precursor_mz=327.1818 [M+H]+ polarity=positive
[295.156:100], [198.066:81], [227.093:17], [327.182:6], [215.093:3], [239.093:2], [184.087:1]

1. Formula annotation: C18H22N4O2
2. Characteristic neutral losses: CH4O (methanol) to 295.156
3. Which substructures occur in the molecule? amide, methoxy, aniline nitrogen, benzene ring, piperidine
4. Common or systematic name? N-[3-(4-methoxy-4-methylpiperidine-1-carbonyl)phenyl]pyrazin-2-amine
5. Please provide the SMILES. COC1(C)CCN(C(=O)c2cccc(Nc3cnccn3)c2)CC1
6. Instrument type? Orbitrap ID-X
7. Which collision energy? NCE 20
